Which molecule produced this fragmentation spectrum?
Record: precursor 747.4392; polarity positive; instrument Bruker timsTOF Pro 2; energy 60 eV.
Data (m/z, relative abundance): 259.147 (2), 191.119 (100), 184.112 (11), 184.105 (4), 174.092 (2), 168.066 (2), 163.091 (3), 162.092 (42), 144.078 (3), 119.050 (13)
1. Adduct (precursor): [2M+H]+
2. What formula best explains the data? C24H27N3O
3. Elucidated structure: Cc1[nH]c2ccccc2c1C1=CCN(Cc2cccc(C(=O)N(C)C)c2)CC1
